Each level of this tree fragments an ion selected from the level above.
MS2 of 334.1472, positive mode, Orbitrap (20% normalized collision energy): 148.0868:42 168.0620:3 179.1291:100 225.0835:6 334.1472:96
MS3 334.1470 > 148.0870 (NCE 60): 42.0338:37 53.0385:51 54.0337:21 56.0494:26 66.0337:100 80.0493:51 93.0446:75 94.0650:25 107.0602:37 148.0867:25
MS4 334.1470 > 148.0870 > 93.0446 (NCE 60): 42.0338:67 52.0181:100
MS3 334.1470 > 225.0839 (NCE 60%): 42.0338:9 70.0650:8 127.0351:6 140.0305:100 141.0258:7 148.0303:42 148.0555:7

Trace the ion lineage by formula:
C16H18F2N5O+ -(C8H8F2N2O)-> C8H10N3+ -(C3H5N)-> C5H5N2+
C16H18F2N5O+ -(C5H7N3)-> C11H11F2N2O+
Question: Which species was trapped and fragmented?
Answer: [M+H]+
Question: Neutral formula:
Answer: C16H17F2N5O
Question: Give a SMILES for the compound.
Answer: Cc1ccc(N2CC(N(C)C(=O)Nc3c(F)cccc3F)C2)nn1
